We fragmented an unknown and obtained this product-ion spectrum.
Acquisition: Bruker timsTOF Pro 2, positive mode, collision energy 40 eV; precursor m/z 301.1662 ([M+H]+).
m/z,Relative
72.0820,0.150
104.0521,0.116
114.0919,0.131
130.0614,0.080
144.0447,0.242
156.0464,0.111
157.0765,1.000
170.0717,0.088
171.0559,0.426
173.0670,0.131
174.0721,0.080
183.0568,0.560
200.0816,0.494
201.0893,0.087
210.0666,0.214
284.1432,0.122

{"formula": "C16H20N4O2", "rdbe": "9", "groups": "amide, benzene ring, pyrazole", "smiles": "CC(C)CNC(=O)Cn1cc(C(N)=O)c(-c2ccccc2)n1"}
